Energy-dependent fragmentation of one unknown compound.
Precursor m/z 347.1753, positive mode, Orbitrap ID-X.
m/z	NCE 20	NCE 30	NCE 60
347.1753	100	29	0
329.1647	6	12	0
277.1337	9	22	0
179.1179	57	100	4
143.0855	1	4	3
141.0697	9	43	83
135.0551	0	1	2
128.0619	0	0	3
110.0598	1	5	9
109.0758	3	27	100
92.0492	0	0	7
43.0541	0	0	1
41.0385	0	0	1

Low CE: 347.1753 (C22H23N2O2+) most intense. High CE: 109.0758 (C6H9N2+) most intense.
Name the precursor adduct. [M+H]+
MS2 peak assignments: 329.1647 C22H21N2O+, 277.1337 C18H17N2O+, 179.1179 C10H15N2O+, 141.0697 C11H9+, 109.0758 C6H9N2+
Elemental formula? C22H22N2O2
Enter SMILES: CC(C)C(=O)Nc1cccc(NC(=O)Cc2cccc3ccccc23)c1
